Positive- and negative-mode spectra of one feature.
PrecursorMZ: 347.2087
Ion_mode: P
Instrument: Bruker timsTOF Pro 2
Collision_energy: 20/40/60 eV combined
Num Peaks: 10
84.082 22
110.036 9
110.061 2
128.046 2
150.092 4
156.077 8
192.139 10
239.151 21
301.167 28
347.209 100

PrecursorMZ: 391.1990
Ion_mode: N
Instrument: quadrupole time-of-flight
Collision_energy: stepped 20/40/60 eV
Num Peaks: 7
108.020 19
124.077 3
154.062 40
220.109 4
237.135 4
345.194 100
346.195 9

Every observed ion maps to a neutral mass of 346.2014 from 347.2087 as [M+H]+, 346.2008 from 391.1990 as [M+HCOO]-.
FORMULA: C18H26N4O3
FRAGMENTS: from the [M+H]+ precursor, 301.167 C16H21N4O2+; 239.151 C11H19N4O2+; 192.139 C12H18NO+; 110.036 C4H4N3O+; 84.082 C5H10N+
SMILES: CCOC(=O)c1c[nH]n(C2CCN(C(=O)CC3C=CCC3)CC2)c1=N
